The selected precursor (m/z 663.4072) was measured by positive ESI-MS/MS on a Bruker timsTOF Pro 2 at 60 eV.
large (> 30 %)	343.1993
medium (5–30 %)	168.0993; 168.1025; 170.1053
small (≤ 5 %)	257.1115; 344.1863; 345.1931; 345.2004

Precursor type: [2M+Na]+. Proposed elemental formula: C18H28N2O3. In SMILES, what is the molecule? Cc1cc(C)c(CNC(=O)N2CCCC(OCCO)C2)c(C)c1.
